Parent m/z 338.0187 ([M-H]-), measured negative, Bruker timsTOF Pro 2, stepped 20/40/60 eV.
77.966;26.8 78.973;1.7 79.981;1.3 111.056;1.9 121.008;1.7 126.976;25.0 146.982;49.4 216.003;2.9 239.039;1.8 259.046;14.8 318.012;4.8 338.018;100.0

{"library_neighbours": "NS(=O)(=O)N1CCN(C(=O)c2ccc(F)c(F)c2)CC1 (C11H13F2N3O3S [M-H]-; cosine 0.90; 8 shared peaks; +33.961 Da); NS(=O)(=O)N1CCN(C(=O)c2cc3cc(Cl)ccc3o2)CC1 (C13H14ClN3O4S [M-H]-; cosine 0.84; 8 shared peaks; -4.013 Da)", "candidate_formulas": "C11H12ClF2N3O3S (+1.1 ppm), C11H14FNO6S2 (+3.9 ppm), C10H17Cl2F2NO3S (-4.3 ppm), C8H10ClF4N3O5 (+4.3 ppm), C14H13NO5S2 (+7.3 ppm); 109 CHNOPSFCl formulas within 10 ppm", "formula": "C11H12ClF2N3O3S", "precursor_ion": "C11H11ClF2N3O3S-", "fragments": "146.982 C6H2ClF2-, 126.976 C6HClF-, 77.966 NO2S-", "smiles": "NS(=O)(=O)N1CCN(C(=O)c2cc(F)c(Cl)cc2F)CC1"}
